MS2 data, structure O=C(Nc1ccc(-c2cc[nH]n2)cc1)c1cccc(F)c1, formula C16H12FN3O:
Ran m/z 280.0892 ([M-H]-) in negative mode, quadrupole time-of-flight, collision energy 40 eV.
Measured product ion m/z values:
75.0234 | 15 <C6H3-> / 95.0296 | 44 <C6H4F-> / 141.0459 | 7 <C9H5N2-> / 156.0458 | 9 / 184.0511 | 100 <C10H6N3O-> / 280.0890 | 3 <C16H11FN3O->
